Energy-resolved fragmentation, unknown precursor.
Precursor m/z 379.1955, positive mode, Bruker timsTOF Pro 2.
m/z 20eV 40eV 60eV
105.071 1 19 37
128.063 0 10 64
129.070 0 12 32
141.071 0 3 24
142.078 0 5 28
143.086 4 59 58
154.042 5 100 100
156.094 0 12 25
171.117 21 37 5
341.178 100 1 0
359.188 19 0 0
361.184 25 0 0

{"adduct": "[M+H]+", "fragments": "361.184 C19H23F2N4O+; 359.188 C19H24FN4O2+; 171.117 C13H15+; 154.042 C6H5FN3O+; 143.086 C11H11+; 129.070 C10H9+", "formula": "C19H24F2N4O2", "name": "N-[5-(difluoromethyl)-1-methyl-1H-pyrazol-4-yl]-4-hydroxy-4-[(3-methylphenyl)methyl]piperidine-1-carboxamide", "smiles": "Cc1cccc(CC2(O)CCN(C(=O)Nc3cnn(C)c3C(F)F)CC2)c1"}
